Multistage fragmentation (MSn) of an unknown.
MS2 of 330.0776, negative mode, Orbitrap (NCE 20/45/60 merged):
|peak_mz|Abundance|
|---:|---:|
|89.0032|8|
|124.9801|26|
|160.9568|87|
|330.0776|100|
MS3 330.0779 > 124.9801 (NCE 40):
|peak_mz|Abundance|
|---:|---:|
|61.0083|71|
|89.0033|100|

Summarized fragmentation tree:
C14H18Cl2N3O2- -(C8H16ClN3O)-> C6H2ClO-
Which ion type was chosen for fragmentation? [M-H]-
Which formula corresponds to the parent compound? C14H19Cl2N3O2
SMILES: CN1CCN(C)C(CNC(=O)c2c(O)cc(Cl)cc2Cl)C1
